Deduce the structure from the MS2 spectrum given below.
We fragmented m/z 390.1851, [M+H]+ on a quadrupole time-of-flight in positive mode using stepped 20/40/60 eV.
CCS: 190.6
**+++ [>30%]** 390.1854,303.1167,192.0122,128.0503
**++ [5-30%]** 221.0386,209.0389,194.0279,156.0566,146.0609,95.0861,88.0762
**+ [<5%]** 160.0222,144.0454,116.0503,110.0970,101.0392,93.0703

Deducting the [M+H]+ adduct from the precursor gives 390.1851 - 1.0073 = 389.1778 Da.
For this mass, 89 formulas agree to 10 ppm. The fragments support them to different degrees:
C20H27N3O3S +1.3 ppm, 100%
C12H23N9O6 +1.8 ppm, 75%
C14H28N7O2PS +4.0 ppm, 100%
Fragment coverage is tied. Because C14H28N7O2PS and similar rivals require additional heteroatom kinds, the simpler C20H27N3O3S is chosen (+1.3 ppm; RDBE 9).
Sub-formulas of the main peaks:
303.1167 C16H19N2O2S+, loss of morpholine (C4H9NO)
192.0122 C9H6NO2S+, loss of C11H22N2O
128.0503 C9H6N+, loss of C11H22N2O3S
95.0861 C7H11+, loss of C13H17N3O3S
88.0762 C4H10NO+, loss of C16H18N2O2S
Fragment-to-structure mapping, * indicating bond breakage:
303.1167 *C1(CNS(=O)(=O)c2cccc3cnccc23)CCCCC1
192.0122 *S(=O)(=O)c1cccc2cnccc12
128.0503 *c1cccc2cnccc12
95.0861 *CC1(*)CCCCC1
Verdict: C(NS(=O)(=O)c1cccc2cnccc12)C1(N2CCOCC2)CCCCC1 (formula C20H27N3O3S).
